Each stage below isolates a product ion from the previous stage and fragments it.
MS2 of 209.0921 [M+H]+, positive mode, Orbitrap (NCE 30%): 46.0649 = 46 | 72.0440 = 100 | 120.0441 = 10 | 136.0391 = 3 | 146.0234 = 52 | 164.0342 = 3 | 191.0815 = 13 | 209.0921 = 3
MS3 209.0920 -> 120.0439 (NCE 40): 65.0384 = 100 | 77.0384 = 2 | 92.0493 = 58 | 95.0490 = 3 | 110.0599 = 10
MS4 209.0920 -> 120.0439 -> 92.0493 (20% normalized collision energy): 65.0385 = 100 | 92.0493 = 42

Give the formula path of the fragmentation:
C10H13N2O3+ -(C3H7NO2)-> C7H6NO+ -(CO)-> C6H6N+
Molecular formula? C10H12N2O3. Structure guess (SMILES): CN(C)C(=O)Nc1cccc(C(=O)O)c1. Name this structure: 3-[(dimethylcarbamoyl)amino]benzoic acid.
